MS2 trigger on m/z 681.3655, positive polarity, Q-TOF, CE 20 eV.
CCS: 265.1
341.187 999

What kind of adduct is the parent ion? [2M+H]+. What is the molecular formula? C20H24N2O3. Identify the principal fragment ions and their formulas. 341.187 C20H25N2O3+.
